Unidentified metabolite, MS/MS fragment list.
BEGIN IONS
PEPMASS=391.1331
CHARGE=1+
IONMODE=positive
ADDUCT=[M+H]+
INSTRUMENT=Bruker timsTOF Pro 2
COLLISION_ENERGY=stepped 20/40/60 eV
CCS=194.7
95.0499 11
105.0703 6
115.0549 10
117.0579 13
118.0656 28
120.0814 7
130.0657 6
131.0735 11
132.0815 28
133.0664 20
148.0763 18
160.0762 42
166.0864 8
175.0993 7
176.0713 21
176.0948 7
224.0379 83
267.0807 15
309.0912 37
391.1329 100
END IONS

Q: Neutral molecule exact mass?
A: 390.1249
Q: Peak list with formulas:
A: 309.0912 C14H17N2O4S+, 224.0379 C10H10NO3S+, 160.0762 C10H10NO+, 132.0815 C9H10N+, 118.0656 C8H8N+
Q: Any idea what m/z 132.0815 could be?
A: C9H10N+
Q: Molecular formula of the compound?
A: C19H22N2O5S
Q: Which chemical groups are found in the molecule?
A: lactam, sulfonamide, benzene ring, morpholine, furan
Q: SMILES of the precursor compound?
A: Cc1ccc(C2COCCN2S(=O)(=O)c2ccc3c(c2)CCCC(=O)N3)o1
